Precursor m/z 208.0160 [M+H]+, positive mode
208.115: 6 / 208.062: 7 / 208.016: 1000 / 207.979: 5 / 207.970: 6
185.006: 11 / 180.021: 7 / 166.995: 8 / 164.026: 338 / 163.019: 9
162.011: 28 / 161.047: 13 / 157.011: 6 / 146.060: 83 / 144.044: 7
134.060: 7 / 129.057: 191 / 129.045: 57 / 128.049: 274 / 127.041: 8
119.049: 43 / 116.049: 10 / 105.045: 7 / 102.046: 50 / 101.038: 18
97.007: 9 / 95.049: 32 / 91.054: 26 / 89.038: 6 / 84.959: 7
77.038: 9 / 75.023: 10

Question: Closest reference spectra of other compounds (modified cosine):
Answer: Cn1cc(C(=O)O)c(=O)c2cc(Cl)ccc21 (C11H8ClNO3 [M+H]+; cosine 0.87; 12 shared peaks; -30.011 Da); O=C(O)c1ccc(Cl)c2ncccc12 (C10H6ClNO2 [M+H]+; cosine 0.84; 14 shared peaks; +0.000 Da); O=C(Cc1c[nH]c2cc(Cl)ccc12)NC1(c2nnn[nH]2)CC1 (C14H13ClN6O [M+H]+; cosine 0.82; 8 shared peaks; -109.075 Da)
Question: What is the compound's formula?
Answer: C10H6ClNO2
Question: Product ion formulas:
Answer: 164.026 C9H7ClN+; 129.057 C9H7N+; 128.049 C9H6N+
Question: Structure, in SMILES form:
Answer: O=C(O)c1ccc2ncccc2c1Cl
Question: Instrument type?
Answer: Orbitrap ID-X
Question: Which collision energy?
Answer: NCE 20/60 merged
